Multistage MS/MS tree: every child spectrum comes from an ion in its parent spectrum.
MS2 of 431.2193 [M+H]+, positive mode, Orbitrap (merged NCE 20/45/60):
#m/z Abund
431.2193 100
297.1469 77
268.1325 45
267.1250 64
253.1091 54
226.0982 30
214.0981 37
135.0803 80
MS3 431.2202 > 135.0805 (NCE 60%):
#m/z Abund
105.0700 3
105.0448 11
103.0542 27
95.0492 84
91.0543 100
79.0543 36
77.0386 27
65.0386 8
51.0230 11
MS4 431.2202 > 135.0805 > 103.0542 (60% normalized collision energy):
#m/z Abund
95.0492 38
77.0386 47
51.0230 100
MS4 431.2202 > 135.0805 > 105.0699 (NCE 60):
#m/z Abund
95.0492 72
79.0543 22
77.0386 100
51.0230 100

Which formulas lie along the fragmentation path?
C24H27N6O2+ -(C15H16N6O)-> C9H11O+ -(CH4O)-> C8H7+
C24H27N6O2+ -(C15H16N6O)-> C9H11O+ -(CH2O)-> C8H9+
{"formula": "C24H26N6O2", "smiles": "COc1ccc(C(C)Nc2nnc(-c3ccc(-n4cnc(C)c4)c(OC)n3)cc2C)cc1", "name": "A beta 42-IN-2"}
